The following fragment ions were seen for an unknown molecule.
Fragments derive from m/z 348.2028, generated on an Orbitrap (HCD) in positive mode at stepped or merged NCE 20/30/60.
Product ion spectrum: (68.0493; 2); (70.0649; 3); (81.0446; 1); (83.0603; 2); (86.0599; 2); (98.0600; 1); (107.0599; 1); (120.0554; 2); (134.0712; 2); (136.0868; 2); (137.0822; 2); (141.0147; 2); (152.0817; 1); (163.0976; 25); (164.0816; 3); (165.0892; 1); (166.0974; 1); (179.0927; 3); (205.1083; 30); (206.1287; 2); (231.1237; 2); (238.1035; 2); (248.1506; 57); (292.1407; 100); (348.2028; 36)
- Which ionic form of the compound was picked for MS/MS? [M+H]+
- What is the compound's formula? C17H25N5O3
- Proposed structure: C1CCC(=O)N1c1cncc(N2CCN(C(=O)OC(C)(C)C)CC2)n1
